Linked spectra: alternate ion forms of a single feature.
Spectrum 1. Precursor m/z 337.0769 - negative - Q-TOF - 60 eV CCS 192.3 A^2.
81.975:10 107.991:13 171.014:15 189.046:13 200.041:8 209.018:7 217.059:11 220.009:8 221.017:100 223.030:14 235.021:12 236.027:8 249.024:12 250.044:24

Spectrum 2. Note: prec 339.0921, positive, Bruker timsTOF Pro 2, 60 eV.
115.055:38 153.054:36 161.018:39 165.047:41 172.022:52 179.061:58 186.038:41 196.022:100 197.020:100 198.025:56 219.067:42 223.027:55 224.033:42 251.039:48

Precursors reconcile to 338.0842 from 337.0769 as [M-H]-; 338.0848 from 339.0921 as [M+H]+.
formula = C17H14N4O2S
fragments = from the [M-H]- precursor, 250.044 C14H8N3S-; 249.024 C13H5N4S-; 236.027 C13H6N3S-; 107.991 C5H2NS-
name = 6-[2-(4-cyanothiophen-2-yl)ethenyl]-1-(propan-2-yl)-1H-pyrazolo[3,4-b]pyridine-4-carboxylic acid
smiles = CC(C)n1ncc2c(C(=O)O)cc(C=Cc3cc(C#N)cs3)nc21
